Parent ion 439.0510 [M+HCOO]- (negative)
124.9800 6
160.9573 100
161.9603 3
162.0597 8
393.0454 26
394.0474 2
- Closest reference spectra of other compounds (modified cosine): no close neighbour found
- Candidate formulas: C12H21Cl2FN2O5S (-1.1 ppm), C15H20Cl2N2O4S (+1.8 ppm), C12H13F6N2O4P (+2.8 ppm), C13H16ClFN4O5S (+3.6 ppm); 225 CHNOPSFCl formulas within 10 ppm
- Molecular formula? C15H20Cl2N2O4S
- Identify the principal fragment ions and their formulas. 393.0454 C15H19Cl2N2O4S-, 162.0597 C6H12NO2S-, 160.9573 C6H3Cl2O-
- Detected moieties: sulfone; urea; benzene ring; aryl chloride
- Best-matching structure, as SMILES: CC1CCN(C(=O)NCCOc2ccc(Cl)c(Cl)c2)CCS1(=O)=O
- Which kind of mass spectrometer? Bruker timsTOF Pro 2
- Collision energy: stepped 20/40/60 eV
- Collision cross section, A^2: 196.8
